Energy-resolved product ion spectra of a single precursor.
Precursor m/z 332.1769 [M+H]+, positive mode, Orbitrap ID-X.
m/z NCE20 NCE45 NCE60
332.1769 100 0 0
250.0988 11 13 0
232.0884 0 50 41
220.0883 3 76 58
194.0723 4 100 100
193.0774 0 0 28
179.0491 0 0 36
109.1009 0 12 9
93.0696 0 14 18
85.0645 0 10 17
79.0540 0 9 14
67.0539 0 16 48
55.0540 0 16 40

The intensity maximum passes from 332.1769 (C18H23FN3O2+) at low energy to 194.0723 (C9H9FN3O+) at high energy.
- Assign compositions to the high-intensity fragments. 250.0988 C12H13FN3O2+; 232.0884 C12H11FN3O+; 220.0883 C11H11FN3O+; 194.0723 C9H9FN3O+; 109.1009 C8H13+; 93.0696 C7H9+; 85.0645 C5H9O+; 79.0540 C6H7+
- What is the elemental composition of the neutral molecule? C18H22FN3O2
- Propose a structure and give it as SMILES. COc1ccc2c(NC3CCOC4(CCCC4)C3)ncnc2c1F
- Any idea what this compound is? 8-fluoro-7-methoxy-N-{6-oxaspiro[4.5]decan-9-yl}quinazolin-4-amine
